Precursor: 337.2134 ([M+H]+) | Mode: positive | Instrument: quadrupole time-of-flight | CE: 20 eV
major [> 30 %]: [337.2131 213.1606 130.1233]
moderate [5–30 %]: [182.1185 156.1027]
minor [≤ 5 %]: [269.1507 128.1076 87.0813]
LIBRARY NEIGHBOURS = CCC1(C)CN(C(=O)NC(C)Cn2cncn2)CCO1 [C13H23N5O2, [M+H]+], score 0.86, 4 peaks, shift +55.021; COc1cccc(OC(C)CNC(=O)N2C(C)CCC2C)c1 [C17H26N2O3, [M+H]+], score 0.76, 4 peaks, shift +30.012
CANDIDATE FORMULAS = C11H25F5N6 (+0.1 ppm), C17H33ClO4 (-1.8 ppm), C16H33FN2S2 (-2.4 ppm), C18H28N2O4 (+3.6 ppm), C18H28F4O (-4.5 ppm); 25 CHNOPSFCl formulas within 10 ppm
FORMULA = C18H28N2O4
PRECURSOR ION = C18H29N2O4+
FRAGMENTS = 213.1606 C11H21N2O2+, 182.1185 C10H16NO2+, 156.1027 C8H14NO2+, 130.1233 C7H16NO+
GROUPS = methoxy; urea; benzene ring; morpholine
SMILES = CCC1(C)CN(C(=O)NCC(C)Oc2ccc(OC)cc2)CCO1
